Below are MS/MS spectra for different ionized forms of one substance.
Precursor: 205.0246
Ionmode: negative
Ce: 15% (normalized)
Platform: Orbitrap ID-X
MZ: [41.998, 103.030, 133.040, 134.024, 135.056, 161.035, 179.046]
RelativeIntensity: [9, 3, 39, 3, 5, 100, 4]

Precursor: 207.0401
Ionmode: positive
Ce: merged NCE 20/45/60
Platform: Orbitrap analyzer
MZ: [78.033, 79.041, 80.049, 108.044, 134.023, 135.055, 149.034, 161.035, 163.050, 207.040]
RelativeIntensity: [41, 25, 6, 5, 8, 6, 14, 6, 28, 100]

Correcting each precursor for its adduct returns 206.0319 from 205.0246 as [M-H]-; 206.0328 from 207.0401 as [M+H]+.
{"formula": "C9H6N2O4", "fragments": "from the [M+H]+ precursor, 163.050 C8H7N2O2+; 149.034 C7H5N2O2+; 134.023 C7H4NO2+; 79.041 C5H5N+; 78.033 C5H4N+", "smiles": "O=C(O)CN1C(=O)c2ccncc2C1=O"}
